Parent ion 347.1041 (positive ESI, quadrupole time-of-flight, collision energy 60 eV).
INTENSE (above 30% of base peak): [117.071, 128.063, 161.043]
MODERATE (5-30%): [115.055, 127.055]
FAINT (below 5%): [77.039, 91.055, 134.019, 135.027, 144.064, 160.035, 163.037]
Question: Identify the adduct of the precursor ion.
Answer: [M+H]+
Question: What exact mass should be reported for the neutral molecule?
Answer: 346.0963
Question: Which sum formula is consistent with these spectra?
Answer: C15H17F3N2O2S
Question: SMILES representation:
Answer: CC(NC(=O)NCCC(O)C(F)(F)F)c1csc2ccccc12
